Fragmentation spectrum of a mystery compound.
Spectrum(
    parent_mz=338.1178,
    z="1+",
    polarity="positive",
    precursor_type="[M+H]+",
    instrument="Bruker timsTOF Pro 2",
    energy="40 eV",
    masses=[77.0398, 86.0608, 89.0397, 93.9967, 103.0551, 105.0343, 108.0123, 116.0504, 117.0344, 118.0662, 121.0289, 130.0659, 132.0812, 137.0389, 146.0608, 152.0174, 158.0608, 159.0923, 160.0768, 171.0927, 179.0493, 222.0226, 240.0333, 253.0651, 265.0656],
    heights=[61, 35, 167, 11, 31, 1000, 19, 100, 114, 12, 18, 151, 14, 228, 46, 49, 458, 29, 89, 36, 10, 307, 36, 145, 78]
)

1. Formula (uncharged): C15H19N3O4S
2. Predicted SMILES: CNC(=O)CCN(C)S(=O)(=O)c1nc(C)oc1-c1ccccc1
